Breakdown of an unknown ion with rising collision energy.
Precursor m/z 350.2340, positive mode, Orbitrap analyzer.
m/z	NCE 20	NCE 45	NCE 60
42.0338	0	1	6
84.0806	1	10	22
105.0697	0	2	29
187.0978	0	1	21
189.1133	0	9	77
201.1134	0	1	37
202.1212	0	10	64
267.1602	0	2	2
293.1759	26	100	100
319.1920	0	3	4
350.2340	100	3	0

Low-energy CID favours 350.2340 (C21H28N5+), whereas high-energy CID favours 293.1759 (C18H21N4+).
Q: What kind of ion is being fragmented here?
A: [M+H]+
Q: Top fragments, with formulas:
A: 293.1759 C18H21N4+; 202.1212 C11H14N4+; 201.1134 C11H13N4+; 189.1133 C10H13N4+; 187.0978 C10H11N4+; 105.0697 C8H9+; 84.0806 C5H10N+
Q: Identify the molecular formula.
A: C21H27N5
Q: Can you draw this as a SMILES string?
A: Cc1c(C)n(CCc2ccccc2)c2ncnc(N3CCN(C)CC3)c12
Q: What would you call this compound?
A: 5,6-dimethyl-4-(4-methyl-1-piperazinyl)-7-(2-phenylethyl)-7H-pyrrolo[2,3-d]pyrimidine
